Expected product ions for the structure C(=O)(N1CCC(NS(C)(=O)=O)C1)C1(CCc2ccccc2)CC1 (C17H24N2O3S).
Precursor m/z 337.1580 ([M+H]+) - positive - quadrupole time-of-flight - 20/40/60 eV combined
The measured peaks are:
91.055 75
105.070 12
115.055 15
117.070 31
129.070 13
130.077 10
131.049 16
131.085 11
145.102 68
165.069 10
173.097 100
337.158 48
CCS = 173.4
